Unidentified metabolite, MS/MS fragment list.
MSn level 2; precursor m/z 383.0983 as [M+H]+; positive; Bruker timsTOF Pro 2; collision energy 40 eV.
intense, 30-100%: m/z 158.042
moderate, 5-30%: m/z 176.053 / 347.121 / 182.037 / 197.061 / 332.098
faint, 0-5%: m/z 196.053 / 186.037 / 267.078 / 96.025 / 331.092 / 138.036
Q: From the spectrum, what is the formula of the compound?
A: C18H17ClF2N2O3
Q: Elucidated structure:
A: c1(C(=O)N2CCCc3c(Cl)ccc(OC)c32)cc(OCC(F)F)ccn1
